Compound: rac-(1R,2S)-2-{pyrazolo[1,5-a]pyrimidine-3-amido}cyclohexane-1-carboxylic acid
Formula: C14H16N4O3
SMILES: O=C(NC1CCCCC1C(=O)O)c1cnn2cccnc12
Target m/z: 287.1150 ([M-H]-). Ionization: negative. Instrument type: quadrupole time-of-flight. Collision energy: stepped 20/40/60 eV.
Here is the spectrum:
peak_list <- data.frame(mz = c(287.1144, 118.0411, 161.0459, 90.0349, 118.0372),
  h = c(999, 204, 63, 54, 49),
  ion = c("C14H15N4O3-", "C6H4N3-", "C7H5N4O-", NA, NA))
CCS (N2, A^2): 180.2
